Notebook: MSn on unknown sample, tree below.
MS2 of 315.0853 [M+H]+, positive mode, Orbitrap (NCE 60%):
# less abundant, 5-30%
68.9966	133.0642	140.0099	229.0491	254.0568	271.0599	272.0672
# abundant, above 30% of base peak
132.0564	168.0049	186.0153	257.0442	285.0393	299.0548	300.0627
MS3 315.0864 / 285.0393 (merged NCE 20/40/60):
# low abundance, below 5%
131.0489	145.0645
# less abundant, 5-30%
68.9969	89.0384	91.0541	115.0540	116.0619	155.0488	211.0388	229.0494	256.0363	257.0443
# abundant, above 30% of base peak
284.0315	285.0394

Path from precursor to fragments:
C17H15O6+, minus C2H6 gives C15H9O6+
Best-fit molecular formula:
C17H14O6
Name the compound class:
Phenylpropanoids and polyketides > Isoflavonoids
Resolved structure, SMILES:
COc1ccc(-c2coc3cc(O)c(OC)c(O)c3c2=O)cc1
Proper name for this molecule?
Irisolidone
Organisms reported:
Pueraria montana, Iris tingitana and others
